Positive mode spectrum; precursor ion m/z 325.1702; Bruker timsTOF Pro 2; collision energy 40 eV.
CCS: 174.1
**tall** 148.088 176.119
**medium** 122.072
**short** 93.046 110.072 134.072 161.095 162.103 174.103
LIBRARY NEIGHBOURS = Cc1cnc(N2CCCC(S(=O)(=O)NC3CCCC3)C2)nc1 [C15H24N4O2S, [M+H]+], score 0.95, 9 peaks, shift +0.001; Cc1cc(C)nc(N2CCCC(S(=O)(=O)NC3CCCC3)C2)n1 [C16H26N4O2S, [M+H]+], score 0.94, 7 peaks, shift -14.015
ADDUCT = [M+H]+
FORMULA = C15H24N4O2S
PRECURSOR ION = C15H25N4O2S+
SMILES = C1CCC(NS(=O)(=O)C2CCCN(c3nccc(C)n3)C2)C1
